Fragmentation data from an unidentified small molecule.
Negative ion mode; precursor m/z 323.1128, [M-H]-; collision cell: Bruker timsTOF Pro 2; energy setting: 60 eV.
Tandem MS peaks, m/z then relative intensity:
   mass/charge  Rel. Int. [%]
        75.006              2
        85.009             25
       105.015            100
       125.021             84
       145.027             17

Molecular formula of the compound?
C15H15F3N4O
Which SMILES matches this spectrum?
c1(C(=O)NC(C)c2nnc3n2CCC3)ccc(C(F)F)c(F)c1
